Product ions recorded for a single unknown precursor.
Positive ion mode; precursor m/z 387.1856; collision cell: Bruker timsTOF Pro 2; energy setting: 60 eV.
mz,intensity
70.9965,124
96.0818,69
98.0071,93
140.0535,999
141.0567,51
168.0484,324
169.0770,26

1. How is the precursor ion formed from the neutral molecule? [M+H]+
2. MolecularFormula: C20H26N4O2S
3. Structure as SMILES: Cc1nc(C(C)C)sc1C(=O)Nc1ccccc1N1CCC(C(N)=O)CC1
